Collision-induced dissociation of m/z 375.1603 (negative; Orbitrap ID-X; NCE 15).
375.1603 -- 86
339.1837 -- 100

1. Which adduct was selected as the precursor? [M+Cl]-
2. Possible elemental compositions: C16H25FN4O3 (-0.5 ppm), C19H24N4O2 (+2.9 ppm), C9H22F2N10O2 (+4.0 ppm), C19H32OS2 (+4.2 ppm); 19 CHNOPSFCl formulas within 5 ppm
3. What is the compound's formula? C19H24N4O2
4. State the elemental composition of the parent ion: C19H24ClN4O2-
5. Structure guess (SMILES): [nH]1ncc(N2CCCC(C(=O)Nc3cccc(C(C)C)c3)C2)cc1=O
6. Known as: 1-(6-OXO-1,6-DIHYDROPYRIDAZIN-4-YL)-N-[3-(PROPAN-2-YL)PHENYL]PIPERIDINE-3-CARBOXAMIDE
